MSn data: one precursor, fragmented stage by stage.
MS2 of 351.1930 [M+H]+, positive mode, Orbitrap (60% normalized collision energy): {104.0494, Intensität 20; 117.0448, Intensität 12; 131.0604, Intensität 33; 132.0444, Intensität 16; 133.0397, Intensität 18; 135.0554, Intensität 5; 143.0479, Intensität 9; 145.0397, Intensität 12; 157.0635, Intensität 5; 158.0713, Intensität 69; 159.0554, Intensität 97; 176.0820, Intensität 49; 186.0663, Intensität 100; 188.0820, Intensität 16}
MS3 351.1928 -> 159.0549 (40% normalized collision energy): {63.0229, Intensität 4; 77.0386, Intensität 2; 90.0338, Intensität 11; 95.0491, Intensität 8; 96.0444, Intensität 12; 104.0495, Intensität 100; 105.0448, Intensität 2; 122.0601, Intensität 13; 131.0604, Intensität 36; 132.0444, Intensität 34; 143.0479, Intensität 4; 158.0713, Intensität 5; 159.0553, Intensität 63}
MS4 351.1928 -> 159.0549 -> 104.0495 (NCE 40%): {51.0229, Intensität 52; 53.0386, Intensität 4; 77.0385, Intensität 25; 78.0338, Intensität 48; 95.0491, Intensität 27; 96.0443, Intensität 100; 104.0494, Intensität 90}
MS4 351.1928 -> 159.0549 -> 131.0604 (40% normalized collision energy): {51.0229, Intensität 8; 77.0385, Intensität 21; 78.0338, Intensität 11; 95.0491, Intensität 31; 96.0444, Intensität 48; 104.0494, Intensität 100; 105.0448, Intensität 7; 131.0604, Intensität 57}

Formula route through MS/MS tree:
C19H23N6O+ -(C10H16N4)-> C9H7N2O+ -(C2HNO)-> C7H6N+
C19H23N6O+ -(C10H16N4)-> C9H7N2O+ -(CO)-> C8H7N2+
1. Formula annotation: C19H22N6O
2. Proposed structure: Cn1cc(-c2ncccc2C(=O)N2CCC(c3ccnn3C)CC2)cn1
